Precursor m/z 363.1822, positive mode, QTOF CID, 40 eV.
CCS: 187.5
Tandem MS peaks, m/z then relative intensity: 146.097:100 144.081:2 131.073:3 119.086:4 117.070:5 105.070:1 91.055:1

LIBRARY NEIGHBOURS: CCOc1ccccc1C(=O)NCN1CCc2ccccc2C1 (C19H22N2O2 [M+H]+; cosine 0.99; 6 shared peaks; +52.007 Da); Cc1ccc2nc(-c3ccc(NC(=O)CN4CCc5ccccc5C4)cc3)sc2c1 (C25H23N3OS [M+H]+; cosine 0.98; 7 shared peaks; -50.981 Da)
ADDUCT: [M+H]+
FORMULA: C21H22N4O2
NAME: N-benzyl-2-{5-[(1,2,3,4-tetrahydroisoquinolin-2-yl)methyl]-1,2,4-oxadiazol-3-yl}acetamide
SMILES: O=C(Cc1noc(CN2CCc3ccccc3C2)n1)NCc1ccccc1
